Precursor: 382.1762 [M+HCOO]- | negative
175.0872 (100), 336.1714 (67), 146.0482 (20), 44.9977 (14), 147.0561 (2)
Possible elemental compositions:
C10H21F2N9O2 (-1.9 ppm), C12H24F5N3O2 (-2.6 ppm), C20H23N3O2 (-3.1 ppm), C13H28N3O5P (+4.0 ppm); 15 CHNOPSFCl formulas within 5 ppm
Which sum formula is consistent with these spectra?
C20H23N3O2
What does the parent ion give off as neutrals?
CH2O2 (formic acid from the adduct) to 336.1714
Canonical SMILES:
CCN1C(=O)Cc2cc(NC(=O)NCCCc3ccccc3)ccc21
MS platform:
Orbitrap ID-X, MSn scans merged into one pseudo-MS2
Energy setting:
stepped or merged NCE 15/20/40/60
